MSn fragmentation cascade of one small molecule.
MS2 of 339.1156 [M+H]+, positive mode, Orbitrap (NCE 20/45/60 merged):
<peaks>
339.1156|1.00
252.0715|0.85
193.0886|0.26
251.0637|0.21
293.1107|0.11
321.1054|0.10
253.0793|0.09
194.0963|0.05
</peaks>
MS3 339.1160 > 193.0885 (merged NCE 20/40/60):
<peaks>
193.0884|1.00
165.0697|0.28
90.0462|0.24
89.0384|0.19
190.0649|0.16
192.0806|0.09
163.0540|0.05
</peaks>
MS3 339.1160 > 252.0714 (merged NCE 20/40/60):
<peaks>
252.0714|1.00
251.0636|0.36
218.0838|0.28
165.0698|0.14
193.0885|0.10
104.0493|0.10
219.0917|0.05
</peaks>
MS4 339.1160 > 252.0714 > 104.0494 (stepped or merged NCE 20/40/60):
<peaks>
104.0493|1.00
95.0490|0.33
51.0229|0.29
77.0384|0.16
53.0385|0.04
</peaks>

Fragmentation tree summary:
C19H19N2O2S+ -(C4H7O2)-> C15H12N2S+
{"formula": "C19H18N2O2S", "smiles": "CCC(Sc1nc(-c2ccccc2)c(-c2ccccc2)[nH]1)C(=O)O"}
